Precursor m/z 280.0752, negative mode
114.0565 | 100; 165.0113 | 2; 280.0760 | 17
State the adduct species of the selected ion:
[M-H-H2O]-
Possible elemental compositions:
C12H17N3O4S (-3.1 ppm), C16H9N7 (+3.7 ppm), C10H16F3N3O2S (+5.0 ppm), C11H15FN5O2P (-5.7 ppm), C15H19ClFNS (+6.6 ppm); 42 CHNOPSFCl formulas within 10 ppm
Write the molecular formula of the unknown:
C12H17N3O4S
MS2 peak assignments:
114.0565 C5H8NO2-
Sum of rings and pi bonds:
6
Detected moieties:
amide, sulfonamide, benzene ring
Title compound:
4-{[4-(methylsulfamoyl)phenyl]formamido}butanamide
Write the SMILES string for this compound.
CNS(=O)(=O)c1ccc(C(=O)NCCCC(N)=O)cc1
Which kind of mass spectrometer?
Bruker timsTOF Pro 2
Collision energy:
20/40/60 eV combined
CCS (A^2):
166.8
